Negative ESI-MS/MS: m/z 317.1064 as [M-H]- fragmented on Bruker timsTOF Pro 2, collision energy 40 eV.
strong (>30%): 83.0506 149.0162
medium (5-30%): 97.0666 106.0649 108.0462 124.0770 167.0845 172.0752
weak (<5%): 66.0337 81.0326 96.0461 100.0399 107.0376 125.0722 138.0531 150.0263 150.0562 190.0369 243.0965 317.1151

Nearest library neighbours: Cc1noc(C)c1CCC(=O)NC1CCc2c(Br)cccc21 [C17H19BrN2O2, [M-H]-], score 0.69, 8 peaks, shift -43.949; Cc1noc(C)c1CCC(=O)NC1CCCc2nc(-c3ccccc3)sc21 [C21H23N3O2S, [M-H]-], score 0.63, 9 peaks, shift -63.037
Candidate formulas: C17H19ClN2O2 (+0.5 ppm), C9H20ClFN4O5 (+9.6 ppm), C20H15FN2O (-9.9 ppm); 60 CHNOPSFCl formulas within 10 ppm
Neutral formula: C17H19ClN2O2
Which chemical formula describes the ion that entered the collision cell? C17H18ClN2O2-
Can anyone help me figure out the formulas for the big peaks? 149.0162 C9H6Cl-, 124.0770 C7H10NO-, 83.0506 C5H7O-
Can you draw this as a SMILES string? C1Cc2c(Cl)cccc2C1NC(=O)CCc1c(C)noc1C
